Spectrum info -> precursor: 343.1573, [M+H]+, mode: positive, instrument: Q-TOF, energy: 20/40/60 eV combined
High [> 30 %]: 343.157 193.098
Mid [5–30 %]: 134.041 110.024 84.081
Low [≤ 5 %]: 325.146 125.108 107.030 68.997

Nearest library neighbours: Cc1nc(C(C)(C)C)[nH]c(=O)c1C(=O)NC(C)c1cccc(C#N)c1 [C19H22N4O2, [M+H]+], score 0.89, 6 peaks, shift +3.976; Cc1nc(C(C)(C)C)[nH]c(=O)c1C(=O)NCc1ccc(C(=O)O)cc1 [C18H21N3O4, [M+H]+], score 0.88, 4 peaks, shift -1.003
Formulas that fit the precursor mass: C13H22F4N4S (-0.3 ppm), C18H19FN4O2 (+2.4 ppm), C13H20ClFN8 (+4.9 ppm), C16H29Cl2FO2 (-8.3 ppm), C16H27N2O2PS (-8.9 ppm); 55 CHNOPSFCl formulas within 10 ppm
Deduce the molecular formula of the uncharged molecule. C18H19FN4O2
Which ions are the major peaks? 325.146 C18H18FN4O+; 193.098 C10H13N2O2+; 134.041 C8H5FN+
Functional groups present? amide, nitrile, benzene ring, pyrimidine, aryl fluoride
Annotation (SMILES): Cc1nc(C(C)(C)C)[nH]c(=O)c1C(=O)NCc1ccc(C#N)cc1F
Proper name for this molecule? 2-tert-butyl-N-[(4-cyano-2-fluorophenyl)methyl]-4-methyl-6-oxo-1,6-dihydropyrimidine-5-carboxamide
